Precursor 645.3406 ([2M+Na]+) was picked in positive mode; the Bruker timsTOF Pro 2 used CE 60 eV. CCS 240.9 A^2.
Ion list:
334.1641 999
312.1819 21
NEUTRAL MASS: 311.1746
FORMULA: C17H21N5O
FRAGMENTS: 334.1641 C17H21N5NaO+
NAME: 1-[1-(1,6-naphthyridin-4-yl)piperidin-3-yl]piperazin-2-one
SMILES: O=C1CNCCN1C1CCCN(c2ccnc3ccncc23)C1
